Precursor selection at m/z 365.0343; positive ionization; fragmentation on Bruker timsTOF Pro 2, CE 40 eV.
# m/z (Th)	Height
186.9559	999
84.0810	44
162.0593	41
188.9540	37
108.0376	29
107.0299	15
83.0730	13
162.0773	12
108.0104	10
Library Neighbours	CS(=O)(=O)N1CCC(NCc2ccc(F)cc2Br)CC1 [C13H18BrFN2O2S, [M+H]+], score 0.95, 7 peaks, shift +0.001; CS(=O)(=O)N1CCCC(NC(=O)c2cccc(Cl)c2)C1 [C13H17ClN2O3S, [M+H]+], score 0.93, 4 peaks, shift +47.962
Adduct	[M+H]+
Neutral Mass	364.0256
Formula	C13H18BrFN2O2S
Diagnostic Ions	84.0810 = tetrahydropyridinium (piperidine type)
Smiles	CS(=O)(=O)N1CCC(NCc2ccc(F)c(Br)c2)CC1
Name	N-[(3-bromo-4-fluorophenyl)methyl]-1-methanesulfonylpiperidin-4-amine
